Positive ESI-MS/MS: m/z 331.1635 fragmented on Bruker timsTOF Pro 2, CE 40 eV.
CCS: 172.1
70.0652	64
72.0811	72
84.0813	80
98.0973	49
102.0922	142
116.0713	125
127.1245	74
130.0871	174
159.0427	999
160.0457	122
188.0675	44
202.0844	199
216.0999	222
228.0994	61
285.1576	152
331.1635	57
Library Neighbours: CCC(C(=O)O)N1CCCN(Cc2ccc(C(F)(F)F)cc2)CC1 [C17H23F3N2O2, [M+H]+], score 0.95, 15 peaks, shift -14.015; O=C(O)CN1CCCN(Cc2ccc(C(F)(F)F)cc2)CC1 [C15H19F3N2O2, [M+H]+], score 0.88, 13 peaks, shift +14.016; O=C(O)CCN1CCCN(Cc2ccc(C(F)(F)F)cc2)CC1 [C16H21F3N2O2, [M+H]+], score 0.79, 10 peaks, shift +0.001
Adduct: [M+H]+
Formula: C16H21F3N2O2
Precursor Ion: C16H22F3N2O2+
Neutral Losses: CH2O2 (formic acid (or H2O + CO)) to 285.1576
Name: 2-(4-{[4-(trifluoromethyl)phenyl]methyl}-1,4-diazepan-1-yl)propanoic acid
Smiles: CC(C(=O)O)N1CCCN(Cc2ccc(C(F)(F)F)cc2)CC1
